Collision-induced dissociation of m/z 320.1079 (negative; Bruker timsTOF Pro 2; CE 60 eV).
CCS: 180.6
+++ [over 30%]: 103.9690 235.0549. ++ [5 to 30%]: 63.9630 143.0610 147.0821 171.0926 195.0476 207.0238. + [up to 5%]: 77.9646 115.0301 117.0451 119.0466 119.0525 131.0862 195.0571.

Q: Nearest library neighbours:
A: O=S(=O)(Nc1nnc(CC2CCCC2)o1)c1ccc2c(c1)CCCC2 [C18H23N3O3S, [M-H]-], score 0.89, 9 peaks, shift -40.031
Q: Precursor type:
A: [M-H]-
Q: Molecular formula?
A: C15H19N3O3S
Q: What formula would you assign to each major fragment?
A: 195.0476 C10H11O2S-, 63.9630 O2S-
Q: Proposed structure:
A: CC(C)c1nnc(NS(=O)(=O)c2ccc3c(c2)CCCC3)o1
